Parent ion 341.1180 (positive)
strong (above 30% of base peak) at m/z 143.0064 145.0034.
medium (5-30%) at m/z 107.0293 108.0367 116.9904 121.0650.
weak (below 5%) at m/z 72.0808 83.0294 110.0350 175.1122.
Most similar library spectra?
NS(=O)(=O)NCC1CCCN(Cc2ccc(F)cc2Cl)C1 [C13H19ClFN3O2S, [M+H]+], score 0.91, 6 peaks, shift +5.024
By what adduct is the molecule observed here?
[M+H]+
What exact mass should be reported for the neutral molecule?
340.1102
Deduce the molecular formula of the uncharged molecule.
C15H18ClFN4O2
What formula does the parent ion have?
C15H19ClFN4O2+
What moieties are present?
alcohol, urea, benzene ring, pyrazole, aryl fluoride, aryl chloride
Identified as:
1-{1-[(4-chloro-3-fluorophenyl)methyl]-1H-pyrazol-5-yl}-3-(2-hydroxy-2-methylpropyl)urea
Putative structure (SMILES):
CC(C)(O)CNC(=O)Nc1ccnn1Cc1ccc(Cl)c(F)c1
Instrument:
Bruker timsTOF Pro 2
Energy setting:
60 eV
Collision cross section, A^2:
181.5
